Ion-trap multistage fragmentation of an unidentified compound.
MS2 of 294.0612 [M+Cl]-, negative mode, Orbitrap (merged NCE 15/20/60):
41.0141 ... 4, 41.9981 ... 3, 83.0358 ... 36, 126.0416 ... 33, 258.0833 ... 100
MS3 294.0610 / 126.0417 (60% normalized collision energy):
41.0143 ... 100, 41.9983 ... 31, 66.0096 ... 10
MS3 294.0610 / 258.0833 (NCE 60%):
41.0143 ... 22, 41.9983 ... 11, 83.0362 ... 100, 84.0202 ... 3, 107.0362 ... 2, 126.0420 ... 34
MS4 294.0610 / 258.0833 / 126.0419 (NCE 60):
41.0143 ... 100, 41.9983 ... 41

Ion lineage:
C8H13ClN5O5-, minus C5H9ClO4 gives C3H4N5O-
C8H13ClN5O5-, minus ClH gives C8H12N5O5-, minus C5H8O4 gives C3H4N5O-
Candidate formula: C8H13N5O5. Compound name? 6-Amino-5-azacytidine. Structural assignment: Nc1nc(N)n(C2OC(CO)C(O)C2O)c(=O)n1.
